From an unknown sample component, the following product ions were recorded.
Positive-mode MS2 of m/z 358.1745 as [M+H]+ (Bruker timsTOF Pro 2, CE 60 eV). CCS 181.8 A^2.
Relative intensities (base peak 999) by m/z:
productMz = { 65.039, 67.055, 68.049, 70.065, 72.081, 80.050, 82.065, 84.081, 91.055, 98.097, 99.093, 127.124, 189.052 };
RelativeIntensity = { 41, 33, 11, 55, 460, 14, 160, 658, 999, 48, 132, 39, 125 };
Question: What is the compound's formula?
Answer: C17H22F3N3O2
Question: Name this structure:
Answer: N-{[2-(2,2,2-trifluoroethoxy)phenyl]methyl}-1,4-diazabicyclo[3.2.2]nonane-4-carboxamide
Question: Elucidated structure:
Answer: O=C(NCc1ccccc1OCC(F)(F)F)N1CCN2CCC1CC2
